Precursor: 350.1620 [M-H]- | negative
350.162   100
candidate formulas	C11H22F5N5O2 (-0.3 ppm), C19H21N5O2 (-0.7 ppm), C16H30FNO2S2 (-2.6 ppm); 19 CHNOPSFCl formulas within 5 ppm
formula	C19H21N5O2
precursor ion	C19H20N5O2-
smiles	Cc1cc(C(=O)NCC(C)C)ccc1NC(=O)c1ccc2[nH]ncc2n1
instrument	Orbitrap ID-X
collision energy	20% (normalized)
